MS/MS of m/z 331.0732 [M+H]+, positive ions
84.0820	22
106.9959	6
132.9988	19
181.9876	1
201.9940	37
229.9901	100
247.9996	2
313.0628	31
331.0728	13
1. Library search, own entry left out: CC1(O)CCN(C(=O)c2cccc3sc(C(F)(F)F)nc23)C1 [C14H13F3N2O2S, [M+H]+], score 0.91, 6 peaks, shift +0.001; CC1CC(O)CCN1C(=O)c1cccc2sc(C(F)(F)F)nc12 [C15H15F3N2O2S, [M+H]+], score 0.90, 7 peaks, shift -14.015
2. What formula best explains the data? C14H13F3N2O2S
3. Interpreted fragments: 313.0628 C14H12F3N2OS+; 229.9901 C9H3F3NOS+; 201.9940 C8H3F3NS+
4. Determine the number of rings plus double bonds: 8
5. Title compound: [(2S)-1-[2-(trifluoromethyl)-1,3-benzothiazole-4-carbonyl]pyrrolidin-2-yl]methanol
6. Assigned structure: O=C(c1cccc2sc(C(F)(F)F)nc12)N1CCCC1CO
7. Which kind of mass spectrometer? Bruker timsTOF Pro 2
8. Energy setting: stepped 20/40/60 eV
9. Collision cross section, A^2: 167.0
